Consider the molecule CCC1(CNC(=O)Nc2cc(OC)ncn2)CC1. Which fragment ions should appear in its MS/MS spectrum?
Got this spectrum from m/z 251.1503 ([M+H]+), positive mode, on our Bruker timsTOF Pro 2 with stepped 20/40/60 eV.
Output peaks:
SMALL: 68.0130, 83.0860 [C6H11+], 99.0564
MEDIUM: 85.0403, 100.1128 [C6H14N+], 111.0195, 251.1511 [C12H19N4O2+]
LARGE: 126.0669 [C5H8N3O+], 152.0461 [C6H6N3O2+], 169.0728 [C6H9N4O2+]
